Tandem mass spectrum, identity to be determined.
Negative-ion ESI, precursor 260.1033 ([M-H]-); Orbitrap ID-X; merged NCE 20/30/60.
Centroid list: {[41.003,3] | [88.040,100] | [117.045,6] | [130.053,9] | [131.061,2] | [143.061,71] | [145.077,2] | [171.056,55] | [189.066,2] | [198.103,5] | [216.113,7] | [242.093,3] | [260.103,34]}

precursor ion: C13H14N3O3-
formula: C13H15N3O3
rdbe: 8
smiles: CC(NC(=O)CCc1nc2ccccc2[nH]1)C(=O)O
